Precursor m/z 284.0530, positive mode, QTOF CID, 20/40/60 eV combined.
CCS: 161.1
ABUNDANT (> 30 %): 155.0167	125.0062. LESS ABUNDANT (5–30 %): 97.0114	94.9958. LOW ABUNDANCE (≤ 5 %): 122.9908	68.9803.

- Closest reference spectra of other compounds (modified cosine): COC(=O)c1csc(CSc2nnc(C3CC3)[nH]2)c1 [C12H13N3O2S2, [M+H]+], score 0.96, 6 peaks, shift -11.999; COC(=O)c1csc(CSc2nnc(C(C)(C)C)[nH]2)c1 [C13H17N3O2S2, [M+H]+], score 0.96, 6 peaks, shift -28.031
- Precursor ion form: [M+H]+
- Elemental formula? C11H13N3O2S2
- Assign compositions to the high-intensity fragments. 155.0167 C7H7O2S+; 125.0062 C6H5OS+; 97.0114 C5H5S+
- In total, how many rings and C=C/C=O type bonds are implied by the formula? 7
- Enter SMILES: CCc1nnc(SCc2cc(C(=O)OC)cs2)[nH]1
